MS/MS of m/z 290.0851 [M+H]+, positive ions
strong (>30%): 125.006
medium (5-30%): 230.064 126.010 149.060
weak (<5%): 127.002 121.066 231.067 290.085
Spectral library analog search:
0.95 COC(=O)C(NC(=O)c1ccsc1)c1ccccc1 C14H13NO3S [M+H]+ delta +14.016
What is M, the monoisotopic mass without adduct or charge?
289.0773
Formulas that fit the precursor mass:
C7H17ClFN5O2S (+0.9 ppm), C15H15NO3S (+1.9 ppm), C13H17F2NS2 (+2.7 ppm), C10H10F3N5O2 (-2.9 ppm); 36 CHNOPSFCl formulas within 10 ppm
Anyone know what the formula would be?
C15H15NO3S
Identify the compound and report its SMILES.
COC(=O)C(NC(=O)c1ccc(C)s1)c1ccccc1
Which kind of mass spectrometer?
Bruker timsTOF Pro 2
Which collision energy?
20 eV
CCS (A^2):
163.4
